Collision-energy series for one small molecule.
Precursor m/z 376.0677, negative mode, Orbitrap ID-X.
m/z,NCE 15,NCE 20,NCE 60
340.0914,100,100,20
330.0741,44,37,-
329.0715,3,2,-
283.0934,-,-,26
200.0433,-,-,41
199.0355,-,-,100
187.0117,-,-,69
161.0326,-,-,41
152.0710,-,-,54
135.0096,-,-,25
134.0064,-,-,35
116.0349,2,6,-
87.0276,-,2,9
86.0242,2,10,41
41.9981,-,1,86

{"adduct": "[M+Cl]-", "fragments": "340.0914 C15H13F3N3O3-; 161.0326 C6H4F3N2-; 152.0710 C8H10NO2-; 41.9981 CNO-", "formula": "C15H14F3N3O3", "smiles": "O=C(Nc1ccc(C(F)(F)F)nc1)c1coc(C2CCOCC2)n1"}
